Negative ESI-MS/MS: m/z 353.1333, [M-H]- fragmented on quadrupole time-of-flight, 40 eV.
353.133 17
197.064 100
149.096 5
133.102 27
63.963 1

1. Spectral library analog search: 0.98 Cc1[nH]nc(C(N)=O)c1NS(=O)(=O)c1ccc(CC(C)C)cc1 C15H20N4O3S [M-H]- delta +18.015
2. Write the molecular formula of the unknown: C20H22N2O2S
3. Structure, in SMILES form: CC(C)(C)c1ccc(S(=O)(=O)NCc2nccc3ccccc23)cc1
